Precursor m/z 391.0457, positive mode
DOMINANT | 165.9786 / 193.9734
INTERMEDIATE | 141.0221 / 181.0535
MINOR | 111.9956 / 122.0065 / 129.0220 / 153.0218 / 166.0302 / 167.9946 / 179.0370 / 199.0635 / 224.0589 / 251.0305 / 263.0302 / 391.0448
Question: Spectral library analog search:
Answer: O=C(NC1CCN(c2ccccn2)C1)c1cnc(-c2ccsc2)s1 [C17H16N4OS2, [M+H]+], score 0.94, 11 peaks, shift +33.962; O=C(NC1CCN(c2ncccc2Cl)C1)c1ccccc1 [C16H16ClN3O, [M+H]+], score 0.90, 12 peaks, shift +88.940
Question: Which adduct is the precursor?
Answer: [M+H]+
Question: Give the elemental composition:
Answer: C17H15ClN4OS2
Question: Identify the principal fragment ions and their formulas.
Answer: 193.9734 C8H4NOS2+, 165.9786 C7H4NS2+, 141.0221 C6H6ClN2+
Question: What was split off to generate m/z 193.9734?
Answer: C9H12ClN3
Question: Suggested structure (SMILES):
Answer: O=C(NC1CCN(c2ncccc2Cl)C1)c1cnc(-c2ccsc2)s1
Question: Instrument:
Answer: Bruker timsTOF Pro 2
Question: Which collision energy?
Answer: 40 eV
Question: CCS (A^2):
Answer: 191.9
